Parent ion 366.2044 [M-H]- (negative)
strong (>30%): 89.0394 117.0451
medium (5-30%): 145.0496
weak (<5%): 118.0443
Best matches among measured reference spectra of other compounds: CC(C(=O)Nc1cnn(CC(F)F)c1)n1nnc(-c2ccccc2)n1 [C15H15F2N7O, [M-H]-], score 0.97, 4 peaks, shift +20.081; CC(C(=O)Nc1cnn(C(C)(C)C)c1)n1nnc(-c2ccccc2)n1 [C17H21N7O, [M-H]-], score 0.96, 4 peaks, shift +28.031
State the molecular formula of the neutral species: C19H25N7O
Elucidated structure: CCc1c(NC(=O)C(C)n2nnc(-c3ccccc3)n2)cnn1CC(C)C
Instrument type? Bruker timsTOF Pro 2
CE: 60 eV
Collision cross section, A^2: 224.4
